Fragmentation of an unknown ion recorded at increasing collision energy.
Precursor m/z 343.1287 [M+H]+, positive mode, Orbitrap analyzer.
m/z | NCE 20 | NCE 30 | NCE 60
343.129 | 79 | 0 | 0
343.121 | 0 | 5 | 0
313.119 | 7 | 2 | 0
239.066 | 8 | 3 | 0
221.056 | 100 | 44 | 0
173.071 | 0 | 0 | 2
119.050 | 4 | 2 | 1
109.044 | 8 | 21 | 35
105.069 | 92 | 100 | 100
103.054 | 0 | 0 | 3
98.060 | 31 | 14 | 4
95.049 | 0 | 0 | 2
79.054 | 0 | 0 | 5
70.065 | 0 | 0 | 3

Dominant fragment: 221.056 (C11H10FN2S+) at low energy, 105.069 (C8H9+) at high energy.
Fragments	221.056 C11H10FN2S+; 109.044 C7H6F+; 105.069 C8H9+
Formula	C19H19FN2OS
Smiles	C(c1ccc(C)cc1)n1c(CO)cnc1SCc1ccccc1F
